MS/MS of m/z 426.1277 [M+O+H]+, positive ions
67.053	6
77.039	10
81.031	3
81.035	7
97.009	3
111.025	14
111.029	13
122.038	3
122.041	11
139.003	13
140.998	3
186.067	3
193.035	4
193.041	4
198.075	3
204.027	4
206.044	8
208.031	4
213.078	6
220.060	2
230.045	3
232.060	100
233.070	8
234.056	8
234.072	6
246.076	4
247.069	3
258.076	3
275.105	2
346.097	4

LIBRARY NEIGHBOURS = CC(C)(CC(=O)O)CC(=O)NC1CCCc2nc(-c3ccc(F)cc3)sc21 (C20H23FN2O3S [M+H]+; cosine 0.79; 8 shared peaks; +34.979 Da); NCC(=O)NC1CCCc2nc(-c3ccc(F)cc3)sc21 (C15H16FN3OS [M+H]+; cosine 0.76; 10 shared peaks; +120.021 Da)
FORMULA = C22H20FN3O2S
RDBE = 14
SMILES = C#CCN(Cc1ccco1)C(=O)NC1CCCc2nc(-c3ccc(F)cc3)sc21
INSTRUMENT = Bruker timsTOF Pro 2
COLLISION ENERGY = 60 eV
CCS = 198.1
